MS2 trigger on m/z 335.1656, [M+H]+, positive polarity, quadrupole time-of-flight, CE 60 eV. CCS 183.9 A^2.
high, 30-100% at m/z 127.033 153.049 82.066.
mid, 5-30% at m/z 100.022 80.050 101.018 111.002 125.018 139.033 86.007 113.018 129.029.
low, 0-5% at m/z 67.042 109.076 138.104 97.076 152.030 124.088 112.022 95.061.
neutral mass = 334.1576
precursor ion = C15H23N6OS+
formula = C15H22N6OS
smiles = Cc1nn(C)c(C)c1NC(=O)CN1CCN(c2nccs2)CC1
name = 2-[4-(1,3-thiazol-2-yl)piperazin-1-yl]-N-(1,3,5-trimethyl-1H-pyrazol-4-yl)acetamide
